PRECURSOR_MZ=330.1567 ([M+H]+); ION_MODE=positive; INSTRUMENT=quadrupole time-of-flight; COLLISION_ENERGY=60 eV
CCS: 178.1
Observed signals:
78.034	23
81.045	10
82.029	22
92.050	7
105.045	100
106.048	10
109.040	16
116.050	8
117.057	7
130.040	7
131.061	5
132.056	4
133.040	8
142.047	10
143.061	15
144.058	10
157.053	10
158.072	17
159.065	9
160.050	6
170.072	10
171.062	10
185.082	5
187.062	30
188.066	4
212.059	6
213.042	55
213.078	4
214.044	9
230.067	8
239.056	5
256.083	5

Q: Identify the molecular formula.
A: C16H19N5O3
Q: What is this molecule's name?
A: 7-(2-methoxyethyl)-3-propyl-8-(pyridin-2-yl)-2,3,6,7-tetrahydro-1H-purine-2,6-dione
Q: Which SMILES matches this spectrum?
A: CCCn1c(=O)[nH]c(=O)c2c1nc(-c1ccccn1)n2CCOC
